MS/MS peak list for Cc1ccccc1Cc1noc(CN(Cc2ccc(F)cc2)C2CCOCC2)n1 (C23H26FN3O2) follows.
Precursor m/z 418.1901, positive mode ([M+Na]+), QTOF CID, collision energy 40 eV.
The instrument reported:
s (> 30 %) at m/z 109.0452 [C7H6F+],178.1024 [C11H13FN+],222.1293 [C13H17FNO+].
w (≤ 5 %) at m/z 70.0643 [C4H8N+],83.0466 [C3H8NaO+].
